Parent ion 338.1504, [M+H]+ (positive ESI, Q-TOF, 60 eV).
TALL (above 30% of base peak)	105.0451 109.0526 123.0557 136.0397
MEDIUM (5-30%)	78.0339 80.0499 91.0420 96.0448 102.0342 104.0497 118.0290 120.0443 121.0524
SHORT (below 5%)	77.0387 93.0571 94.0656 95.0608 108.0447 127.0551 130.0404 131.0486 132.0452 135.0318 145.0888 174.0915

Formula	C19H19N3O3
Smiles	N#Cc1ccc(OCC(=O)NCc2ccnc(OCC3CC3)c2)cc1
Name	2-(4-cyanophenoxy)-N-{[2-(cyclopropylmethoxy)pyridin-4-yl]methyl}acetamide
